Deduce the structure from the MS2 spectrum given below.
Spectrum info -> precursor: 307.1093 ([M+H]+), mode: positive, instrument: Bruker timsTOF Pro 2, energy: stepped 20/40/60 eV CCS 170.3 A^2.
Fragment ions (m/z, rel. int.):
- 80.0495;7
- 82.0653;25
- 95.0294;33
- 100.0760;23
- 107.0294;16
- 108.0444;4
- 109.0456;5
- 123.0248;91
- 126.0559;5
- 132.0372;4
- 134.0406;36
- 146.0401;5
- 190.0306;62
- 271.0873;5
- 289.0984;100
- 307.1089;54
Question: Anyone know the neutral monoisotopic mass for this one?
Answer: 306.1016
Question: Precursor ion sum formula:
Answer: C15H16FN2O4+
Question: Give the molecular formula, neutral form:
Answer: C15H15FN2O4
Question: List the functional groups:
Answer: amide, alcohol, benzene ring, pyrrolidine, aryl fluoride
Question: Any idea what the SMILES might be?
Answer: O=C(c1cc(-c2ccc(F)cc2)on1)N1CC(O)CC1CO
Question: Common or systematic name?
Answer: (3S,5S)-1-[5-(4-fluorophenyl)-1,2-oxazole-3-carbonyl]-5-(hydroxymethyl)pyrrolidin-3-ol
